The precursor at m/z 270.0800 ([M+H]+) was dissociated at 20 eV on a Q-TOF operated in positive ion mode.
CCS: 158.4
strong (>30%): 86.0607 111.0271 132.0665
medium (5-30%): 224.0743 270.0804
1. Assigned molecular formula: C12H15NO4S
2. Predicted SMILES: Cc1ccc(CC(=O)N2CCOCC2C(=O)O)s1
